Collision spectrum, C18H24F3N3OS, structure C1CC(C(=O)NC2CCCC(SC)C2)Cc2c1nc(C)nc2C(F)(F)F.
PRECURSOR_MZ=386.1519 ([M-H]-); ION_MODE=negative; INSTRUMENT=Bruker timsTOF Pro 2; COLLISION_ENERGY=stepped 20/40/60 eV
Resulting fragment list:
small peaks, ≤ 5 %: 347.140 | mid-size peaks, 5–30 %: 155.062,175.068,346.142 | big peaks, > 30 %: 195.075,366.147,386.154
CCS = 178.6
